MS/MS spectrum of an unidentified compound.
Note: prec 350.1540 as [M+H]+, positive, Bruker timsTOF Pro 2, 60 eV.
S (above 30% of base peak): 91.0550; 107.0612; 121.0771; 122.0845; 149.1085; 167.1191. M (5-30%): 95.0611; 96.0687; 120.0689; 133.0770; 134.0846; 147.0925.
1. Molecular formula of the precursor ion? C17H24N3O3S+
2. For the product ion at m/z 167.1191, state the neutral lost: C8H9NO2S
3. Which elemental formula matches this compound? C17H23N3O3S
4. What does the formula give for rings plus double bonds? 8
5. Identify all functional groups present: sulfonamide; benzene ring; imidazole
6. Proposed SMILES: Cc1ccc(S(=O)(=O)NCC2CCCOC2c2nccn2C)cc1
